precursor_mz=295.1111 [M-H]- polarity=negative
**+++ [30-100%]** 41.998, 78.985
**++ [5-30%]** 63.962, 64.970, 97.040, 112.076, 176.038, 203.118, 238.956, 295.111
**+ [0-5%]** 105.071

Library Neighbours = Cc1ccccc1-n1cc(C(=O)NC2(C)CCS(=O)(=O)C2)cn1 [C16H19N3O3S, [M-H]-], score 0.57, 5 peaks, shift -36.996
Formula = C14H20N2O3S
Diagnostic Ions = 41.998 = cyanate
Smiles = Cc1cccc(CNC2(C(N)=O)CCS(=O)(=O)CC2)c1
Name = 4-{[(3-methylphenyl)methyl]amino}-1,1-dioxo-1lambda6-thiane-4-carboxamide
Instrument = Orbitrap ID-X
Collision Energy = NCE 30%
